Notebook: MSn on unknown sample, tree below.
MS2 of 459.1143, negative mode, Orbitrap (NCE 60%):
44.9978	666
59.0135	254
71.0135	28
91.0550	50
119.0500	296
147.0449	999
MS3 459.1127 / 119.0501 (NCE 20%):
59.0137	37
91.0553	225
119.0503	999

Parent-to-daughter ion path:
C19H23O13-, minus C11H16O12 gives C8H7O-
Identify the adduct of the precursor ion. [M+HCOO]-
Anyone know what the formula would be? C18H22O11
Class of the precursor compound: Organic oxygen compounds > Organooxygen compounds > Carbohydrates and carbohydrate conjugates
Which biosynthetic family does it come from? Terpenoids / Monoterpenoids / Iridoids monoterpenoids
Inferred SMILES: CC(=O)OCC1=CC2OC(=O)C3=COC(OC4OC(CO)C(O)C(O)C4O)C1C32
Compound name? Asperuloside
